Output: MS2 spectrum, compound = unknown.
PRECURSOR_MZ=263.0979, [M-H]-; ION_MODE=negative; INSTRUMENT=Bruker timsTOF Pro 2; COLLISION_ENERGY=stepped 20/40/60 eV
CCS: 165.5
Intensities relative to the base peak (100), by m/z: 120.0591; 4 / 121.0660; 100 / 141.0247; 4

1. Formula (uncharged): C12H16N4OS
2. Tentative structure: Cc1cccc(C)c1OCCSc1nnc(N)[nH]1
3. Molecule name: 5-{[2-(2,6-dimethylphenoxy)ethyl]sulfanyl}-4H-1,2,4-triazol-3-amine
